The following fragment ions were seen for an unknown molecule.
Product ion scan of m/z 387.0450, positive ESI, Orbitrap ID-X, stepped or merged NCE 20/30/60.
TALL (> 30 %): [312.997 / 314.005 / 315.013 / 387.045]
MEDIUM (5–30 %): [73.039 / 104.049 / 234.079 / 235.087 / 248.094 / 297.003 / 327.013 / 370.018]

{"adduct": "[M+H]+", "neutral_mass": "386.0378", "precursor_ion": "C17H16BrN4O2+", "fragments": "315.013 C15H12BrN2O+; 314.005 C15H11BrN2O+; 312.997 C15H10BrN2O+; 297.003 C15H10BrN2+; 235.087 C15H11N2O+", "formula": "C17H15BrN4O2", "rdbe": "12", "groups": "amide; benzene ring; pyrazole; aryl bromide", "smiles": "NNC(=O)COc1ccc(Br)cc1-c1ccnn1-c1ccccc1"}
